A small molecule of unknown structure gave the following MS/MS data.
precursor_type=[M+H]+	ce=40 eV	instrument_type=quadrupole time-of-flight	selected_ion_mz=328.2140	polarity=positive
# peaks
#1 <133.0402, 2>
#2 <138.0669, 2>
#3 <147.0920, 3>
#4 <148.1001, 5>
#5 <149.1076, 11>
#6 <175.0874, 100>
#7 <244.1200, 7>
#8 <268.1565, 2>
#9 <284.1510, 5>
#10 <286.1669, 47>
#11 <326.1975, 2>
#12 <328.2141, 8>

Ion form [M+H]+; neutral M computed as 328.2140 - 1.0073 = 327.2067.
We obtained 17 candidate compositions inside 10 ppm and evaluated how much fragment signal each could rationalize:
C10H27ClFN9 +1.6 ppm, 91%
C18H25N5O +2.5 ppm, 100%
C16H30N3O2P -2.6 ppm, 65%
C17H30ClN3O -3.1 ppm, 63%
Highest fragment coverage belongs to C18H25N5O, which deviates by +2.5 ppm and has RDBE 9.
Working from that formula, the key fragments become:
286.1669 C15H20N5O+, loss of propene (C3H6)
284.1510 C15H18N5O+, loss of C3H8
244.1200 C12H14N5O+, loss of C6H12
175.0874 C10H11N2O+, loss of C8H15N3
149.1076 C9H13N2+, loss of C9H13N3O
148.1001 C9H12N2+, loss of C9H14N3O
147.0920 C9H11N2+, loss of C9H15N3O
Correct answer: Cc1nn(C(C)C)c(C)c1NC(=O)c1ccc(N2CCCC2)nc1 with formula C18H25N5O
